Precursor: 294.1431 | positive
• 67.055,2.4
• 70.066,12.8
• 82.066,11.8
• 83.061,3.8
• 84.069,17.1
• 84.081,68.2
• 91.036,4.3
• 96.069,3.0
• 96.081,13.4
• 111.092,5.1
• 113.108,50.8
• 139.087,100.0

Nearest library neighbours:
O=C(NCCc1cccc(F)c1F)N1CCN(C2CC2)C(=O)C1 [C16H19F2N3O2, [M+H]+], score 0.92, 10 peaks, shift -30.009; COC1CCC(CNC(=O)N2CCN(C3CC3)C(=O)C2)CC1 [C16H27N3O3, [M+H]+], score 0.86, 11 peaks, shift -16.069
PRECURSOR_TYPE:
[M+H]+
So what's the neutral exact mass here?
293.1351
Chemical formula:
C12H18F3N3O2
Major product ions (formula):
113.108 C6H13N2+, 84.081 C5H10N+, 84.069 C4H8N2+
Q: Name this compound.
4-cyclopropyl-3-oxo-N-(4,4,4-trifluorobutan-2-yl)piperazine-1-carboxamide
Propose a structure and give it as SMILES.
CC(CC(F)(F)F)NC(=O)N1CCN(C2CC2)C(=O)C1
Instrument:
Bruker timsTOF Pro 2
Which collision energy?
40 eV
CCS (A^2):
159.6
